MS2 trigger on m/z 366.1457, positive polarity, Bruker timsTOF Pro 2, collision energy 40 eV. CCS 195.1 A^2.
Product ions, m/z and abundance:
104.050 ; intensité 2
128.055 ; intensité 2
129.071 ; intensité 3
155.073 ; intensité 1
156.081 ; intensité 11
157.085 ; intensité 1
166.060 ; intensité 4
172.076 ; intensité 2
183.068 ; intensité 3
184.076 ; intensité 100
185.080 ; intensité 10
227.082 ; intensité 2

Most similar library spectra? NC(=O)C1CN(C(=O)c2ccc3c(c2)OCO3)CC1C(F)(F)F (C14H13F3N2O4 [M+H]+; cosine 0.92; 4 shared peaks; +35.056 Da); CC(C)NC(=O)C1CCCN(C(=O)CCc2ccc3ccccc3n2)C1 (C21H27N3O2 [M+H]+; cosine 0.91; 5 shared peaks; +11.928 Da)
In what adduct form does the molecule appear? [M+H]+
Empirical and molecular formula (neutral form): C20H19N3O4
Peak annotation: 184.076 C12H10NO+, 183.068 C12H9NO+, 156.081 C11H10N+
Groups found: amide, benzene ring, pyridine
Compound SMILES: O=C(NCc1ccc(Oc2ccccc2)nc1)c1ncoc1C1CCCO1
